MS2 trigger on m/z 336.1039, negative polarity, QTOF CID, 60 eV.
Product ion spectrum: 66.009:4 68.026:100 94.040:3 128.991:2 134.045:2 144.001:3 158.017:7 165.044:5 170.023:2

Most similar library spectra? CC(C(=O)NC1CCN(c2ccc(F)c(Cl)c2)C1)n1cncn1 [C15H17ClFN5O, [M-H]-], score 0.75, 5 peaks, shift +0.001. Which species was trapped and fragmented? [M-H]-. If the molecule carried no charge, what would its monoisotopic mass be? 337.1106. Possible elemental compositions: C14H24ClNO4S (-0.8 ppm), C15H17ClFN5O (+1.8 ppm), C21H14F3N (+9.9 ppm); 66 CHNOPSFCl formulas within 10 ppm. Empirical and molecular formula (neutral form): C15H17ClFN5O. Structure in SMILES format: CC(C(=O)NC1CCN(c2ccc(Cl)c(F)c2)C1)n1cncn1.
